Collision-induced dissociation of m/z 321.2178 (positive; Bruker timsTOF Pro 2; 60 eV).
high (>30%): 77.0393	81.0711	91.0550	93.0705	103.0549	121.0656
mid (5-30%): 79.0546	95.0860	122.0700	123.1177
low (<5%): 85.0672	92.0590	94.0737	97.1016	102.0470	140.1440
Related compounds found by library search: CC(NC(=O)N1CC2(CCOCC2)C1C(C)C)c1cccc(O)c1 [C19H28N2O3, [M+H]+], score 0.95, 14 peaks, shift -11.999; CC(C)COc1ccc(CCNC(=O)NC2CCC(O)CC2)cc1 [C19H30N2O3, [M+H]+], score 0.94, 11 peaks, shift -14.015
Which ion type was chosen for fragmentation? [M+H]+
Assigned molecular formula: C18H28N2O3
Assign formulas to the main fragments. 121.0656 C8H9O+; 103.0549 C8H7+; 77.0393 C6H5+
Inferred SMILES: CC(NC(=O)NCC1CCOC1C(C)(C)C)c1cccc(O)c1
